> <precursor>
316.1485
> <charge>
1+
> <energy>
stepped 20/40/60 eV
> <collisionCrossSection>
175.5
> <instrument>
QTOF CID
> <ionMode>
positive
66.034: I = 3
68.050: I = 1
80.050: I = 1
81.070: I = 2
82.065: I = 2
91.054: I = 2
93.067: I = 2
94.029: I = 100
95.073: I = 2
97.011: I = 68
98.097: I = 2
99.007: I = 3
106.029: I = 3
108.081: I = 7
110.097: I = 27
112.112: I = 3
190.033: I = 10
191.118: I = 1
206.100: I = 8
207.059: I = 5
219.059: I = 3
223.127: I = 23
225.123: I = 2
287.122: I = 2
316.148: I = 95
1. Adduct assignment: [M+H]+
2. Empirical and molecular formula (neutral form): C17H21N3OS
3. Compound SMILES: O=C(c1cc[nH]c1)N(Cc1ccsc1)C1CC12CCNCC2
